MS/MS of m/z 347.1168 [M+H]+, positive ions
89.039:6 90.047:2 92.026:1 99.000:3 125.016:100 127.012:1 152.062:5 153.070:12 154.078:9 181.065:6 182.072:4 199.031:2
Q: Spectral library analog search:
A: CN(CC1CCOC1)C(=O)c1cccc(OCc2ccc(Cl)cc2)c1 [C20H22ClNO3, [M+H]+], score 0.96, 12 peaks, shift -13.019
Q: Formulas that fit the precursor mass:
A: C14H20FN2O5P (+0.4 ppm), C18H19ClN2O3 (+3.2 ppm), C13H25ClFO5P (-4.9 ppm), C23H19ClO (-8.4 ppm), C8H23ClN8OS2 (-8.5 ppm); 91 CHNOPSFCl formulas within 10 ppm
Q: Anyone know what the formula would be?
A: C18H19ClN2O3
Q: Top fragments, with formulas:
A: 181.065 C13H9O+, 154.078 C12H10+, 153.070 C12H9+, 152.062 C12H8+, 125.016 C7H6Cl+, 89.039 C7H5+
Q: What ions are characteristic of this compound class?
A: 125.016 = chlorobenzyl
Q: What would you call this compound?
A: rac-3-[(3-chlorophenyl)methoxy]-N-[(3R,4S)-4-hydroxypyrrolidin-3-yl]benzamide
Q: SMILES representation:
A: O=C(NC1CNCC1O)c1cccc(OCc2cccc(Cl)c2)c1
Q: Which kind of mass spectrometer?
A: Bruker timsTOF Pro 2
Q: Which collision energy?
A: 60 eV
Q: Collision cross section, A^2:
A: 183.3
